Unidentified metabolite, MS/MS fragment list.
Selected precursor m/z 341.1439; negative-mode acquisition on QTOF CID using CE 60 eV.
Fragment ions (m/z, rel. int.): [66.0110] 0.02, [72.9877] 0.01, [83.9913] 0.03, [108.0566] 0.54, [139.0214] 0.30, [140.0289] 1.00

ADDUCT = [M-H]-
FORMULA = C18H22N4OS
GROUPS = lactam; thioether; benzene ring
SMILES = Cc1cc(C)c(N2CCC(Sc3nnc(C4CC4)[nH]3)C2=O)c(C)c1
